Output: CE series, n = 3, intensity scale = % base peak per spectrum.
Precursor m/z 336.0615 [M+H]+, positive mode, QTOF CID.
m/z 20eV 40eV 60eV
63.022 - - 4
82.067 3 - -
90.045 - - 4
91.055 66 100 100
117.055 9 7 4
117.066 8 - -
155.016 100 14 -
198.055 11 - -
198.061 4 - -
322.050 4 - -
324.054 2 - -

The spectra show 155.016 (C7H7O2S+) as the strongest signal at low energy, with 91.055 (C7H7+) taking its place at high energy.
1. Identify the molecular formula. C12H12F3N3O3S
2. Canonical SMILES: Cc1ccc(S(=O)(=O)NC(C)c2nc(C(F)(F)F)no2)cc1
